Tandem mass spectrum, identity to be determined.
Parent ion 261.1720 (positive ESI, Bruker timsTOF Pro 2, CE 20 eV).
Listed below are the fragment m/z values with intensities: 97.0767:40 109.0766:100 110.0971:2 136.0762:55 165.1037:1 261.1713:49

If [M+H]+ is correct, the neutral compound is 261.1720 - 1.0073 = 260.1647 Da.
Mass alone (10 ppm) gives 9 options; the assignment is C14H20N4O, error +3.9 ppm, RDBE 7.
Explained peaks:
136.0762 C8H10NO+, loss of C6H11N3
109.0766 C6H9N2+, loss of C8H12N2O
97.0767 C5H9N2+, loss of C9H12N2O
Structure: Cc1c(CNC(=O)c2cc[nH]c2C(C)C)cnn1C (C14H20N4O).
